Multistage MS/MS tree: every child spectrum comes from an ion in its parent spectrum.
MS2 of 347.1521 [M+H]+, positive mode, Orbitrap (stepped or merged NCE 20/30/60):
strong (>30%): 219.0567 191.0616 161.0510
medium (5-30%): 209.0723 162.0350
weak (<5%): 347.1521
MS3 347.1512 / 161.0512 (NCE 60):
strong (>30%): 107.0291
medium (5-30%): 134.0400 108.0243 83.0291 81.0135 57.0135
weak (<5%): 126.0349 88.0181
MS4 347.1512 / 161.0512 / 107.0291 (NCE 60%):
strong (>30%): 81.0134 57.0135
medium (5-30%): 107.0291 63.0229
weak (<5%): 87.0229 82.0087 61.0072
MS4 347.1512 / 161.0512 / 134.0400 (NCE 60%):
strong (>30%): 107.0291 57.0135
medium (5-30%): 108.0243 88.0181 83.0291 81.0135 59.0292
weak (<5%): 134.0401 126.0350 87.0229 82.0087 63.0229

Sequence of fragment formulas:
C17H20FN4O3+, minus C8H14N2O3 gives C9H6FN2+, minus C2H2N2 gives C7H4F+
C17H20FN4O3+, minus C8H14N2O3 gives C9H6FN2+, minus CHN gives C8H5FN+
Q: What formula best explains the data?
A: C17H19FN4O3
Q: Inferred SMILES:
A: CC(=O)N1CCN(C(=O)Cn2cnc3cc(F)c(C)cc3c2=O)CC1
